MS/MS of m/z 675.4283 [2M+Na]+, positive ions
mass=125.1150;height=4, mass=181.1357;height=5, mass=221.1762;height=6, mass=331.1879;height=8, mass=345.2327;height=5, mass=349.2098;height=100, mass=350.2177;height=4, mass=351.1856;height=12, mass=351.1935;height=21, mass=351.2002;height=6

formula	C17H30N2O4
rdbe	4
smiles	CC1CC(CO)CN(C(=O)NC2CCOC3(CCOCC3)C2)C1
instrument	Bruker timsTOF Pro 2
collision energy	60 eV
ccs	258.1
